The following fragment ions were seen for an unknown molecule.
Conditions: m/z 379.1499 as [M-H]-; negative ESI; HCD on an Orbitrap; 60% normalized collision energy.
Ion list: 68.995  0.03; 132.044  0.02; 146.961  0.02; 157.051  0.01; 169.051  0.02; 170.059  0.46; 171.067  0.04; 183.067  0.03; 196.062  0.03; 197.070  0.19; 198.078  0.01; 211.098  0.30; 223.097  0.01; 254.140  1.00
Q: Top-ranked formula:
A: C17H19F3N6O
Q: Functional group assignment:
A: urea; pyrrolidine; imidazole; trifluoromethyl
Q: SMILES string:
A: FC(F)(F)CNC(=O)N1CC(CC)C(c2cnc3cnc4[nH]ccc4n23)C1
Q: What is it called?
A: Upadacitinib
